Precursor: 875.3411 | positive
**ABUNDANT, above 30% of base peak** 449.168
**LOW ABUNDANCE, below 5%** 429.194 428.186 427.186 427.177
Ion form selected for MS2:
[2M+Na]+
What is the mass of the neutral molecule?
426.1766
Give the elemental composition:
C21H25F3N2O4
What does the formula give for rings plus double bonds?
9
Instrument:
Bruker timsTOF Pro 2
CE:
40 eV
Collision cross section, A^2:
279.4
